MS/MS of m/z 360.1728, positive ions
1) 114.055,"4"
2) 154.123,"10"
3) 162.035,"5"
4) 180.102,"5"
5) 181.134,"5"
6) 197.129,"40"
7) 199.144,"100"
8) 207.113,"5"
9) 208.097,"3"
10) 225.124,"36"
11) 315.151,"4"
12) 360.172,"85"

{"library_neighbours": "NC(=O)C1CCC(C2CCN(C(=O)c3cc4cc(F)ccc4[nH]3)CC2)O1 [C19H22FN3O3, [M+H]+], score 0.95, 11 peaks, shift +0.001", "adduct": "[M+H]+", "neutral_mass": "359.1645", "formula": "C19H22FN3O3", "fragments": "225.124 C11H17N2O3+; 199.144 C10H19N2O2+; 197.129 C10H17N2O2+; 180.102 C10H14NO2+; 154.123 C9H16NO+", "groups": "amide, benzene ring, indole, piperidine, aryl fluoride", "smiles": "C1(C2CCN(C(=O)c3cc4c(F)cccc4[nH]3)CC2)CCC(C(N)=O)O1", "instrument": "Bruker timsTOF Pro 2", "collision_energy": "20 eV", "ccs": "182.8"}
